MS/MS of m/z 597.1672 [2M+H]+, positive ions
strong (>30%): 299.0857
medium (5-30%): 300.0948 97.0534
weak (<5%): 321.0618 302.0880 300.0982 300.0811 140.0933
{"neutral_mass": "298.0787", "formula": "C13H15FN2O3S", "groups": "lactam, sulfonamide, benzene ring, piperazine, aryl fluoride", "smiles": "O=C1CCC2CN(S(=O)(=O)c3ccccc3F)CCN12", "name": "2-(2-fluorobenzenesulfonyl)-octahydropyrrolo[1,2-a]pyrazin-6-one", "instrument": "Bruker timsTOF Pro 2", "collision_energy": "40 eV", "ccs": "238.8"}
